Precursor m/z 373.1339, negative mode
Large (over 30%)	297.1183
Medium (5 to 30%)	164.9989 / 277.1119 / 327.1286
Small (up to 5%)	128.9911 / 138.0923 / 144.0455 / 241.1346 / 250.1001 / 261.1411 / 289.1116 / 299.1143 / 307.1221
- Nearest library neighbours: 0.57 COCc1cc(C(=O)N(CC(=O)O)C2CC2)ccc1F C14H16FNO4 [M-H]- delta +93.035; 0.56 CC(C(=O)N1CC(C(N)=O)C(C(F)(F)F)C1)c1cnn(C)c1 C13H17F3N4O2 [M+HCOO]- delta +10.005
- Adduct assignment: [M+HCOO]-
- State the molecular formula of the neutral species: C16H22ClFN2O2
- Molecular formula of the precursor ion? C17H23ClFN2O4-
- RDBE: 6
- Which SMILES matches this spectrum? CN1CCC(CC(=O)NC(CO)c2cccc(Cl)c2F)CC1
- Instrument: Bruker timsTOF Pro 2
- CE: 20/40/60 eV combined
- CCS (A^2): 189.5
